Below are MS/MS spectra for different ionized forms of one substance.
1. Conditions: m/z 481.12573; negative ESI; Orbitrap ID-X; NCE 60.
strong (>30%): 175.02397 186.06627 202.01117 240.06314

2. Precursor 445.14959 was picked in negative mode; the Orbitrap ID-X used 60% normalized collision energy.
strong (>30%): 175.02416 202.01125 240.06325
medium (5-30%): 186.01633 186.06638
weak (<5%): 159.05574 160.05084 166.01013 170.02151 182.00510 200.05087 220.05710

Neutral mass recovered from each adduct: 446.1563 from 481.12573 as [M+Cl]-; 446.1569 from 445.14959 as [M-H]-.
Give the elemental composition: C22H21F3N4O3. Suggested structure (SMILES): C(F)(F)(F)c1ccc(OC)c(NC(=O)C2CCCN(c3ccc(-c4ccco4)nn3)C2)c1.
